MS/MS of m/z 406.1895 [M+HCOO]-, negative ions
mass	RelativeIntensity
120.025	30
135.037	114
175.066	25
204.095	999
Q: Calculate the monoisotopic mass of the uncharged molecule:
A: 361.1914
Q: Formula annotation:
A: C18H24FN5O2
Q: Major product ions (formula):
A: 204.095 C11H11FN3-; 135.037 C7H4FN2-
Q: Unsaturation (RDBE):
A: 9
Q: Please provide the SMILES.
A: N1(C(=O)NCC2CNCCCO2)CCN(c2cccc(F)c2C#N)CC1
Q: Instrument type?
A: Bruker timsTOF Pro 2
Q: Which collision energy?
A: 40 eV
Q: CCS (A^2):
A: 196.7
